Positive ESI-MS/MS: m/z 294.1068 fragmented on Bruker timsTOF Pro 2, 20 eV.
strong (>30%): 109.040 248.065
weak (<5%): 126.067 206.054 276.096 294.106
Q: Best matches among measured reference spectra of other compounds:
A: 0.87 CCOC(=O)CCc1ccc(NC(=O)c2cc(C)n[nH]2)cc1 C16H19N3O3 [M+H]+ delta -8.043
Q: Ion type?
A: [M+H]+
Q: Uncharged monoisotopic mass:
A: 293.0987
Q: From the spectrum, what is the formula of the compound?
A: C11H14F3N3O3
Q: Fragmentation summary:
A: 248.065 C9H9F3N3O2+, 126.067 C5H8N3O+, 109.040 C5H5N2O+
Q: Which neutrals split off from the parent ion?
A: C2H6O (ethanol) to 248.065
Q: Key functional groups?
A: ester, amide, pyrazole, trifluoromethyl
Q: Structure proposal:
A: CCOC(=O)CC(NC(=O)c1ccn(C)n1)C(F)(F)F
Q: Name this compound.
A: ethyl 4,4,4-trifluoro-3-[(1-methyl-1H-pyrazol-3-yl)formamido]butanoate
